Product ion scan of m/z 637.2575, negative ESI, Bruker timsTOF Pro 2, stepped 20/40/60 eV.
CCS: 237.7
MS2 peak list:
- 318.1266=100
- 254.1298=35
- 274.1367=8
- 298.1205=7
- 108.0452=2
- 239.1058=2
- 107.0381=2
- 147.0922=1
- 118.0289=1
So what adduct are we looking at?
[2M-H]-
Formula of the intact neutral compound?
C16H18FN3O3
Identify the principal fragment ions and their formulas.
274.1367 C15H17FN3O-, 254.1298 C15H16N3O-
What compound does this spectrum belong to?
4-fluoro-3-[2-(1,3,5-trimethyl-1H-pyrazol-4-yl)propanamido]benzoic acid
SMILES:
c1(NC(=O)C(C)c2c(C)nn(C)c2C)cc(C(=O)O)ccc1F
